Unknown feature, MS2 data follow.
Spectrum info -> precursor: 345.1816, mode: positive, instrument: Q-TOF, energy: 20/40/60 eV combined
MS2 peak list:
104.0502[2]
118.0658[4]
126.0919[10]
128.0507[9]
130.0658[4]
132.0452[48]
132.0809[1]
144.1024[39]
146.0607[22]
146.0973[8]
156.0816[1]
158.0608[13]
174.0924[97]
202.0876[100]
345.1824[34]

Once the [M+H]+ adduct is accounted for, M = 345.1816 - 1.0073 = 344.1743 Da.
53 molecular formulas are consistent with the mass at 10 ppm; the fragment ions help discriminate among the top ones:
C10H26FN6O4P +1.8 ppm, 72%
C19H24N2O4 +2.1 ppm, 97%
C9H22F2N8O4 +3.2 ppm, 78%
Fragment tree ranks C19H24N2O4 first (+2.1 ppm, RDBE 9).
Subformula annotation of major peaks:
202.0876 C12H12NO2+, loss of C7H13NO2
174.0924 C11H12NO+, loss of C8H13NO3
158.0608 C10H8NO+, loss of C9H17NO3
146.0607 C9H8NO+, loss of C10H17NO3
144.1024 C7H14NO2+, loss of C12H11NO2
132.0452 C8H6NO+, loss of C11H19NO3
126.0919 C7H12NO+, loss of C12H13NO3
These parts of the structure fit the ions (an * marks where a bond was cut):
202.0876 *C(=O)CCC1Cc2ccccc2NC1=O
174.0924 *CCC1Cc2ccccc2NC1=O
158.0608 *CC1Cc2ccccc2NC1=O
146.0607 *C1Cc2ccccc2NC1=O
Spectrum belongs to 2-{1-[3-(2-oxo-1,2,3,4-tetrahydroquinolin-3-yl)propanoyl]piperidin-3-yl}acetic acid (C19H24N2O4); structure given as O=C(O)CC1CCCN(C(=O)CCC2Cc3ccccc3NC2=O)C1.
Some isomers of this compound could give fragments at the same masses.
